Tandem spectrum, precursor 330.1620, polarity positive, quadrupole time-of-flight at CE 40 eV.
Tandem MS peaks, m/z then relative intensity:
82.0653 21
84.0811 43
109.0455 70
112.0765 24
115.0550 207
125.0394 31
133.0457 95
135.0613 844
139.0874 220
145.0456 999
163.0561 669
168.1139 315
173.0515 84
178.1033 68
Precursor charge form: [M+H]+
What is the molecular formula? C18H20FN3O2
Structure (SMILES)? C1CCN(C(=O)C2CC2c2ccccc2F)CC1c1nc(C)no1
Identify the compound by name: 1-[2-(2-fluorophenyl)cyclopropanecarbonyl]-3-(3-methyl-1,2,4-oxadiazol-5-yl)piperidine
